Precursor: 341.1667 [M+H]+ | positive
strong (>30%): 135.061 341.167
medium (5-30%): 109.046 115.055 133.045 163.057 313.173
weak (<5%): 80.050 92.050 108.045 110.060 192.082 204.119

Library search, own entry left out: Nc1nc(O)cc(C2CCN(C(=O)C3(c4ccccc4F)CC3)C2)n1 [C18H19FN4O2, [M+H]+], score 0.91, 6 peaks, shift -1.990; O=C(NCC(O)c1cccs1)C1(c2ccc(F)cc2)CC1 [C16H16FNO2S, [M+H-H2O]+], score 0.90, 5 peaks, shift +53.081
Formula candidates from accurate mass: C13H21FN8S (+0.1 ppm), C21H25O2P (+0.6 ppm), C20H21FN2O2 (+2.1 ppm), C12H25FN4O4S (+4.0 ppm), C15H24N4O3S (+7.4 ppm); 47 CHNOPSFCl formulas within 10 ppm
Q: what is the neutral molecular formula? C20H21FN2O2
Identify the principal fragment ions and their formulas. 135.061 C9H8F+; 115.055 C9H7+; 109.046 C7H6F+
Predicted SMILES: C1CC(OCc2ccncc2)CN1C(=O)C1(c2cccc(F)c2)CC1
Instrument: Bruker timsTOF Pro 2
Which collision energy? 20/40/60 eV combined
CCS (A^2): 175.6
